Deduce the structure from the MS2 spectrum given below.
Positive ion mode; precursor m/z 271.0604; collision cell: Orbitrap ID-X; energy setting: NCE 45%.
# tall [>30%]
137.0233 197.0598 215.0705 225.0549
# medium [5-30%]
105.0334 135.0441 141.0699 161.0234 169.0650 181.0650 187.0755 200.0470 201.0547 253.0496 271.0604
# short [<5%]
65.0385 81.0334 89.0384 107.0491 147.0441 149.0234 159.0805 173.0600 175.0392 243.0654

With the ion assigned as [M+H]+, the free molecule has mass 271.0604 - 1.0073 = 270.0531.
5 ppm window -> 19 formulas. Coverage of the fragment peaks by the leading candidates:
C7H12ClFN4O4 0.0 ppm, 68%
C15H10O5 +1.1 ppm, 100%
C8H10N6O3S -1.4 ppm, 62%
C13H12F2O2S +1.9 ppm, 87%
C9H11N4O4P +4.9 ppm, 66%
C15H10O5 explains the most fragment signal, so it is taken as the formula (+1.1 ppm, 11 rings plus double bonds).
Diagnostic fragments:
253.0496 C15H9O4+, loss of water (H2O)
243.0654 C14H11O4+, loss of carbon monoxide (CO)
225.0549 C14H9O3+, loss of CH2O2
161.0234 C9H5O3+, loss of C6H6O2
147.0441 C9H7O2+, loss of C6H4O3
135.0441 C8H7O2+, loss of C7H4O3
81.0334 C5H5O+, loss of C10H6O4
65.0385 C5H5+, loss of C10H6O5
Fragment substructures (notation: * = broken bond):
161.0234 *c1cc(=O)c2ccc(O)cc2o1
147.0441 *c1ccc2c(=O)cc(*)oc2c1
Biosynthesis-based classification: Shikimates and Phenylpropanoids / Flavonoids / Flavones
Organism(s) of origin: Vicia faba, Trigonella foenum-graecum, Sophora mollis and others
The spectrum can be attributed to 7,3',4'-Trihydroxyflavone, C15H10O5, O=c1cc(-c2ccc(O)c(O)c2)oc2cc(O)ccc12.
